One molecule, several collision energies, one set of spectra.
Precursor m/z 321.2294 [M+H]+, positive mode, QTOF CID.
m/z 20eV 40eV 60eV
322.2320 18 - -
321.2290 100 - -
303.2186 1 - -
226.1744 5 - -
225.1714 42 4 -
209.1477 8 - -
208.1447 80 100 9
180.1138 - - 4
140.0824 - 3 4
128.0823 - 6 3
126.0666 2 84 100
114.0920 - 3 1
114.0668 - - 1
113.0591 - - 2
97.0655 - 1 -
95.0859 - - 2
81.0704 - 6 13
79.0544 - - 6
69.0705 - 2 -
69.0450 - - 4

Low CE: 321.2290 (C17H29N4O2+) most intense. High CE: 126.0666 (C5H8N3O+) most intense.
- Best-fit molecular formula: C17H28N4O2
- Output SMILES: CC1CC(C(=O)NC2CCCCC2Cc2nn(C)c(=O)n2C)C1
